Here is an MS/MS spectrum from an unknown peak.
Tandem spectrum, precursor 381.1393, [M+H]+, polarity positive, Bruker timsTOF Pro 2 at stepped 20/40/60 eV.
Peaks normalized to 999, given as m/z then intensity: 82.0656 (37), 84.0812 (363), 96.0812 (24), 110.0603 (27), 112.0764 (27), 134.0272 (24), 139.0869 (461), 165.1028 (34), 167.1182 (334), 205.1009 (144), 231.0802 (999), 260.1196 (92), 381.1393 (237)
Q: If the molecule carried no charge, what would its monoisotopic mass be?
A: 380.1318
Q: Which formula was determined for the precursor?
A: C17H22FN4O3S+
Q: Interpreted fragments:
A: 260.1196 C14H15FN3O+; 167.1182 C9H15N2O+; 139.0869 C7H11N2O+; 84.0812 C5H10N+; 82.0656 C5H8N+
Q: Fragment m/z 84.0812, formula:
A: C5H10N+
Q: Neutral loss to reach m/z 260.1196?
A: C3H7NO2S
Q: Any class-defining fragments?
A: 84.0812 = tetrahydropyridinium (piperidine type)
Q: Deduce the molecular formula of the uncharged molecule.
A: C17H21FN4O3S
Q: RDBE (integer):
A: 9
Q: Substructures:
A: nitrile, sulfonamide, urea, benzene ring, piperidine, aryl fluoride
Q: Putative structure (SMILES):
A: N#Cc1ccc(CNC(=O)N2CCCC(N3CCCS3(=O)=O)C2)cc1F
Q: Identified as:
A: N-[(4-cyano-3-fluorophenyl)methyl]-3-(1,1-dioxo-1lambda6,2-thiazolidin-2-yl)piperidine-1-carboxamide
